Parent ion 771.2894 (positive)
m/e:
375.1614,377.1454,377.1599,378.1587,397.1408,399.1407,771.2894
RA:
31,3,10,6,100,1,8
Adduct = [2M+Na]+
Formula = C19H23ClN4O2
Instrument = Bruker timsTOF Pro 2
Collision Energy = 20 eV
Ccs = 260.4
